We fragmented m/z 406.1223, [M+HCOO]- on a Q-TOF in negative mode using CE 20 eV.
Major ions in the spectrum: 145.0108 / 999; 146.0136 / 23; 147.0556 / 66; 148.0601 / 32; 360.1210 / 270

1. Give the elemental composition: C18H17F2N3O3
2. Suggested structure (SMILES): c1(F)ccc(F)c2c1OC1CN(C(=O)NCc3ccncc3C)CC1O2
